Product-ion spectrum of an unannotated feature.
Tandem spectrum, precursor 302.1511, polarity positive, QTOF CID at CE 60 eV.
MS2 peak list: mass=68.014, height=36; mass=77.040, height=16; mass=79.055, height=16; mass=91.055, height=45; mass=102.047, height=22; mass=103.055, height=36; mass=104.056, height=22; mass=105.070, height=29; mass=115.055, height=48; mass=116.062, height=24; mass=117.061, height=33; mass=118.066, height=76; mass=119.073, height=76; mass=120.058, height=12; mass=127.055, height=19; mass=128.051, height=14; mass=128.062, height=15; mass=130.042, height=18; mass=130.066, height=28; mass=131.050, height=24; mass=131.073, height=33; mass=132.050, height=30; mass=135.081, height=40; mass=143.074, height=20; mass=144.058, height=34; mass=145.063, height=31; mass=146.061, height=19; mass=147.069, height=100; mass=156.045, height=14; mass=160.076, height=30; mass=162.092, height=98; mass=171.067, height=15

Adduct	[M+H]+
Diagnostic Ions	91.055 = benzyl/tropylium
Formula	C16H19N3O3
Rdbe	9
Groups	phenol; methoxy; aniline nitrogen; benzene ring; pyrimidine
Smiles	COCc1nc(O)cc(N2CCc3ccc(OC)cc3C2)n1
